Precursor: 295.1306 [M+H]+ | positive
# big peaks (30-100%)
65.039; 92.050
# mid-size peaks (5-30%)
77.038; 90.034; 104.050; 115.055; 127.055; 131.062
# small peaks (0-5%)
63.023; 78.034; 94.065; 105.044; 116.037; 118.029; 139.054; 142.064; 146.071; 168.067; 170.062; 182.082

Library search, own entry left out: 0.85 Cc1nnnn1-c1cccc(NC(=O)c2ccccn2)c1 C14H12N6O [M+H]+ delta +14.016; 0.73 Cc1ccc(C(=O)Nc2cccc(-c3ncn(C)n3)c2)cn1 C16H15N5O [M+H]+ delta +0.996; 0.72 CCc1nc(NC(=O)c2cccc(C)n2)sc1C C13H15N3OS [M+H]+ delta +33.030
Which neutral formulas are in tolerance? C9H19ClF4N4 (-0.4 ppm), C15H14N6O (+1.4 ppm), C14H18F4O2 (-3.3 ppm), C13H24FO2PS (+5.0 ppm), C11H19F5O3 (-7.2 ppm); 32 CHNOPSFCl formulas within 10 ppm
Which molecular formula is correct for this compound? C15H14N6O
Can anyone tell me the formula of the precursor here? C15H15N6O+
Product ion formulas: 104.050 C7H6N+; 92.050 C6H6N+; 90.034 C6H4N+; 77.038 C6H5+; 63.023 C5H3+
Give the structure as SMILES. Cc1cccc(C(=O)Nc2cccc(-n3nnnc3C)c2)n1
MS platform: Bruker timsTOF Pro 2
Collision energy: 60 eV
Collision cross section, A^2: 175.8
